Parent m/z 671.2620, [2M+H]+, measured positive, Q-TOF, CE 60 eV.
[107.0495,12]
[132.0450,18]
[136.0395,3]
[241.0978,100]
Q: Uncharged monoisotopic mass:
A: 335.1270
Q: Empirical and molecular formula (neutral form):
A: C19H17N3O3
Q: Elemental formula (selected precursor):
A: C38H35N6O6+
Q: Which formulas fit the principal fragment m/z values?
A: 241.0978 C14H13N2O2+; 136.0395 C7H6NO2+; 132.0450 C8H6NO+
Q: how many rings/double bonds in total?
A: 13
Q: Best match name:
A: 5-cyclopropyl-N-{4-[(2-oxo-1,2-dihydropyridin-1-yl)methyl]phenyl}-1,2-oxazole-3-carboxamide
Q: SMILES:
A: c1cc(Cn2ccccc2=O)ccc1NC(=O)c1cc(C2CC2)on1
